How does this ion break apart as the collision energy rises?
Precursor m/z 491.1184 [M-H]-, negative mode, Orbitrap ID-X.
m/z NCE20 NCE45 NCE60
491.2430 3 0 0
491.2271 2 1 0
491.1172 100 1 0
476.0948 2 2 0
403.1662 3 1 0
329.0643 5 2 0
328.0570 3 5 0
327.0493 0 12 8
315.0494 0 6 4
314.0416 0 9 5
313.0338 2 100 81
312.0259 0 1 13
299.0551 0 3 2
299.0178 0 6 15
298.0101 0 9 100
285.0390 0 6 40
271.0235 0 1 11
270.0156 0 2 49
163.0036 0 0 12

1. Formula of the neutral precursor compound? C23H24O12
2. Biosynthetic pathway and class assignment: Shikimates and Phenylpropanoids / Flavonoids
3. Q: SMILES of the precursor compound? COc1cc(-c2cc(=O)c3c(O)c(OC)c(OC4OC(CO)C(O)C(O)C4O)cc3o2)ccc1O
4. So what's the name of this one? jaceoside
5. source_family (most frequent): Asteraceae
